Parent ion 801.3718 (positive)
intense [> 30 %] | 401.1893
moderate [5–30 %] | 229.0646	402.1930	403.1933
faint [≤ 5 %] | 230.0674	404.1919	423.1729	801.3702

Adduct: [2M+H]+
Formula: C22H28N2O3S
Precursor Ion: C44H57N4O6S2+
Fragments: 401.1893 C22H29N2O3S+
Smiles: CC(=O)NCc1ccc(S(=O)(=O)NCC2(c3ccccc3)CCCCC2)cc1
Instrument: Bruker timsTOF Pro 2
Collision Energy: 20 eV
Ccs: 282.2
